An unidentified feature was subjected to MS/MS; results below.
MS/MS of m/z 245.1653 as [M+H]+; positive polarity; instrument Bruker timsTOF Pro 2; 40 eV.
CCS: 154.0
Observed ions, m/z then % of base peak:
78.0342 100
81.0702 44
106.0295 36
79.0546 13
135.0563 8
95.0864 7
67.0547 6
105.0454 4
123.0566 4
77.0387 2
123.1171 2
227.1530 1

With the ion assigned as [M+H]+, the free molecule has mass 245.1653 - 1.0073 = 244.1580.
10 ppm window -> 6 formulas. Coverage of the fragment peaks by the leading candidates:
C15H20N2O +1.9 ppm, 99%
C13H25O2P -4.9 ppm, 32%
C8H17FN8 +8.2 ppm, 76%
For C15H20N2O, m/z 106.0295 corresponds to C6H4NO+; C8H17FN8 offers no such fragment.
Final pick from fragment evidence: C15H20N2O, at +1.9 ppm, RDBE 7.
Annotated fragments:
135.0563 C7H7N2O+, loss of C8H14
106.0295 C6H4NO+, loss of C9H17N
81.0702 C6H9+, loss of C9H12N2O
79.0546 C6H7+, loss of C9H14N2O
78.0342 C5H4N+, loss of C10H17NO
Annotation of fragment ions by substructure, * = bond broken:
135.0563 *CN(*)C(=O)c1ccccn1
106.0295 *C(=O)c1ccccn1
81.0702 *C1CCCCC1*
79.0546 *C1CCCCC1*
Verdict: O=C(c1ccccn1)N1CCCC2CCCCC21 (formula C15H20N2O).
